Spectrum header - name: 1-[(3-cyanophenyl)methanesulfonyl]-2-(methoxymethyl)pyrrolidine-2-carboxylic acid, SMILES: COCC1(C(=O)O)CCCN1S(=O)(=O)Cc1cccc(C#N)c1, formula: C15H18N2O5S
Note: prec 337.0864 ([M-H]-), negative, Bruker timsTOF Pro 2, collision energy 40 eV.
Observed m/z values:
116.0502 Th, 100;
158.0823 Th, 98;
102.0351 Th, 20;
160.0398 Th, 14;
179.0045 Th, 12;
82.0665 Th, 12;
257.1290 Th, 6;
115.0418 Th, 5;
142.0294 Th, 3;
132.0453 Th, 3;
131.0368 Th, 3;
159.0344 Th, 2
CCS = 172.7
